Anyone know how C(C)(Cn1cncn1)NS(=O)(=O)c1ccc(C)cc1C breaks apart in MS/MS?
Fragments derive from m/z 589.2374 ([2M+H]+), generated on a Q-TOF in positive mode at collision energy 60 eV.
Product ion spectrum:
105.0705 [100] [C8H9+]; 169.0312 [57] [C8H9O2S+]; 70.0394 [17] [C2H4N3+]; 133.0797 [10]; 77.0385 [4] [C6H5+]; 189.0415 [3]; 170.1112 [3]; 133.0774 [2]
CCS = 229.8
